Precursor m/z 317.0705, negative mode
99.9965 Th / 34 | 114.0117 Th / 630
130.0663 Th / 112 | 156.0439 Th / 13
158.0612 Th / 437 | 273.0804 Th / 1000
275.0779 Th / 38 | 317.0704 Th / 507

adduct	[M-H]-
formula	C16H15ClN2O3
fragments	273.0804 C15H14ClN2O-; 158.0612 C10H8NO-; 130.0663 C9H8N-; 114.0117 C5H5ClN-; 99.9965 C4H3ClN-
smiles	Cn1cc(Cl)cc1C(=O)N1Cc2ccccc2CC1C(=O)O
instrument	Bruker timsTOF Pro 2
collision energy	20/40/60 eV combined
ccs	174.5
